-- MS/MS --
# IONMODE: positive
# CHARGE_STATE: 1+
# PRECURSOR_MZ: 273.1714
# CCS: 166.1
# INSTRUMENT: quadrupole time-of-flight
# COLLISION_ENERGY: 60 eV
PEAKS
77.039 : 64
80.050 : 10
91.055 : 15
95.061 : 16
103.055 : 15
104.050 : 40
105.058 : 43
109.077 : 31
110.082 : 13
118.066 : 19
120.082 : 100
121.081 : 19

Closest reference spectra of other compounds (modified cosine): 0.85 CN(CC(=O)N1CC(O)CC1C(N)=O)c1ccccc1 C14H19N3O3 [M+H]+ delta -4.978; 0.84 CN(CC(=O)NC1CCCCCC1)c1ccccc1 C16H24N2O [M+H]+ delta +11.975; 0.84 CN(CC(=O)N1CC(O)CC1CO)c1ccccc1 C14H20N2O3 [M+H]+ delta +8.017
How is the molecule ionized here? [M+H]+
Formulas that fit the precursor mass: C15H20N4O (+1.5 ppm), C15H28S2 (+3.2 ppm), C14H25ClN2O (-5.2 ppm), C14H24O5 (+6.4 ppm); 10 CHNOPSFCl formulas within 10 ppm
What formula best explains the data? C15H20N4O
Which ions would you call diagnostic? 77.039 = phenyl
Structure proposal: Cc1nn(C)c(C)c1NC(=O)CN(C)c1ccccc1
